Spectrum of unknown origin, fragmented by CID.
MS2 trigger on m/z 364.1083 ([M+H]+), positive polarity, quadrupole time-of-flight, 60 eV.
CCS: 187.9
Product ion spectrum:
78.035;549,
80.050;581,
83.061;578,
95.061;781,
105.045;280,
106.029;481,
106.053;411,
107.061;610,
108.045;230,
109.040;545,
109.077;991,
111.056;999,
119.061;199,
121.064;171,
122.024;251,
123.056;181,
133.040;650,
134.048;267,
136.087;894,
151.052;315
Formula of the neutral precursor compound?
C15H17N5O4S
What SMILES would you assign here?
c12cc(S(=O)(=O)N3CCOC(c4cnn(C)c4)C3)cnc1onc2C
